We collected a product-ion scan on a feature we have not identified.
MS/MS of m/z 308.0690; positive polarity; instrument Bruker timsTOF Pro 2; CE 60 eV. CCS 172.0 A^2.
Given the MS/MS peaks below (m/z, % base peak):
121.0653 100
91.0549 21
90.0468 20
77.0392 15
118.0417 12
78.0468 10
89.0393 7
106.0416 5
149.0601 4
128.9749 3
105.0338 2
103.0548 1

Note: [M+H]+ assumed; M = 308.0690 - 1.0073 = 307.0617 Da.
Formula: C15H14ClNO4, +1.9 ppm, RDBE 9 (one of 64 candidates at 10 ppm).
How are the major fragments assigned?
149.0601 C9H9O2+, loss of C6H6ClNO2
121.0653 C8H9O+, loss of C7H6ClNO3
91.0549 C7H7+, loss of C8H8ClNO4; benzyl/tropylium
90.0468 C7H6+, loss of C8H9ClNO4
89.0393 C7H5+, loss of C8H10ClNO4
78.0468 C6H6+, loss of C9H9ClNO4
77.0392 C6H5+, loss of C9H10ClNO4; phenyl
Fragment-to-structure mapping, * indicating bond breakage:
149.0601 *Cc1ccc(C(=O)OC)cc1
121.0653 *Cc1ccc(C(*)=O)cc1
91.0549 *Cc1ccc(*)cc1
90.0468 *Cc1ccc(*)cc1
Assigned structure COC(=O)c1ccc(CN(C)C(=O)c2ccc(Cl)o2)cc1; molecular formula C15H14ClNO4.
